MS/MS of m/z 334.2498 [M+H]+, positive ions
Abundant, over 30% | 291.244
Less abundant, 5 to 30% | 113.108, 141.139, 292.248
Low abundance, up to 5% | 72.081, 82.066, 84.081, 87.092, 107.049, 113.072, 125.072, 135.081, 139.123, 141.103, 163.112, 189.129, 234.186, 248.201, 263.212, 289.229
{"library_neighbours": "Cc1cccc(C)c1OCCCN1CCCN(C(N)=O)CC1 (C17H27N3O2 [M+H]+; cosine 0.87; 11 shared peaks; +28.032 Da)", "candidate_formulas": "C19H31N3O2 (+2.7 ppm), C18H36ClNO2 (-2.8 ppm), C16H35N3O2S (-7.4 ppm), C14H29F2N7 (-8.2 ppm); 10 CHNOPSFCl formulas within 10 ppm", "formula": "C19H31N3O2", "precursor_ion": "C19H32N3O2+", "name": "4-[3-(3-tert-butylphenoxy)propyl]-1,4-diazepane-1-carboxamide", "smiles": "CC(C)(C)c1cccc(OCCCN2CCCN(C(N)=O)CC2)c1", "instrument": "Bruker timsTOF Pro 2", "collision_energy": "40 eV", "ccs": "182.5"}
